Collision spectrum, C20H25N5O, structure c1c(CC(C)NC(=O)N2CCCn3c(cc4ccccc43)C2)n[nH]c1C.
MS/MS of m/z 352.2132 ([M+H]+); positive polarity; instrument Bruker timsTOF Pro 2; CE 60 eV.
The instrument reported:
# below 5%
83.0617 [C4H7N2+] 115.0554 [C9H7+] 117.0708 127.0550 [C10H7+] 128.0519 [C9H6N+]
# 5-30%
95.0615 [C5H7N2+] 143.0739 [C10H9N+]
# above 30% of base peak
123.0925 [C7H11N2+] 144.0816 [C10H10N+]
Ion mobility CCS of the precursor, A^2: 175.7
